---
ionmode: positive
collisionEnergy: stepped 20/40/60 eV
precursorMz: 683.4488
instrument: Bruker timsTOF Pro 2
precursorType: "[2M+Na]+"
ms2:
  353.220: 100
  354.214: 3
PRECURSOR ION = C40H60N4NaO4+
FRAGMENTS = 353.220 C20H30N2NaO2+
FORMULA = C20H30N2O2
RDBE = 7
GROUPS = amide, phenol, secondary amine, benzene ring, pyrrolidine
SMILES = CC(CCc1ccc(O)cc1)NC1CCN(C(=O)C2CCCC2)C1
